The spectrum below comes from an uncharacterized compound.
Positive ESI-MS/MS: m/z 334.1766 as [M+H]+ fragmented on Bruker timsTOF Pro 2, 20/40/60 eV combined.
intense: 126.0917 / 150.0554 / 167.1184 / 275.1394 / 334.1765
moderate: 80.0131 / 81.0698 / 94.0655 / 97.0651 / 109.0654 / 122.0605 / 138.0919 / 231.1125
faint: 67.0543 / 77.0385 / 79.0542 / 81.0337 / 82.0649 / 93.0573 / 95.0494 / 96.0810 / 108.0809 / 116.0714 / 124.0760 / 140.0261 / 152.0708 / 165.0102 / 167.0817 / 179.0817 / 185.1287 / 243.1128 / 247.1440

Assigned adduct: [M+H]+. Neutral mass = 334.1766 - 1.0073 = 333.1693 Da.
Taking C17H23N3O4 from the 31 candidates at 10 ppm (+1.4 ppm error, RDBE 8).
Fragment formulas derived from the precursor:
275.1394 C15H19N2O3+, loss of C2H5NO
167.1184 C9H15N2O+, loss of C8H9NO3
150.0554 C8H8NO2+, loss of C9H16N2O2
126.0917 C7H12NO+, loss of C10H12N2O3
80.0131 C4H2NO+, loss of C13H22N2O3
Fragment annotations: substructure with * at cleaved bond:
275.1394 *C12CCOCC1CN(C(=O)c1onc3c1CCCC3)C2
150.0554 *C(=O)c1onc2c1CCCC2
126.0917 *N1CC2COCCC2(*)C1
The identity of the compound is CNC(=O)C12CCOCC1CN(C(=O)c1onc3c1CCCC3)C2, formula C17H23N3O4.
